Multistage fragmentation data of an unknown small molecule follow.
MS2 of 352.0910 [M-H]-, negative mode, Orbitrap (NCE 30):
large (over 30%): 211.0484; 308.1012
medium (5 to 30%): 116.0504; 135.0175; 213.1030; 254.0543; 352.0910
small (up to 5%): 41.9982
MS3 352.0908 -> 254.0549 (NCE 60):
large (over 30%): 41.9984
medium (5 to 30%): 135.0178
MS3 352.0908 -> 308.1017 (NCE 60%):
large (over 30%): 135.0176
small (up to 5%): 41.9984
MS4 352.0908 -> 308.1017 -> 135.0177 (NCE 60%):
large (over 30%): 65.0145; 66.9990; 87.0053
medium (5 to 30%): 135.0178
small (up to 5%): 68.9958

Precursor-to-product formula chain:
C16H13F3N3O3- -(C5H6O2)-> C11H7F3N3O-
C16H13F3N3O3- -(CO2)-> C15H13F3N3O- -(C11H11NO)-> C4H2F3N2-
formula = C16H14F3N3O3
smiles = O=C(O)C1CCN(C(=O)c2cccc(-n3ccc(C(F)(F)F)n3)c2)C1
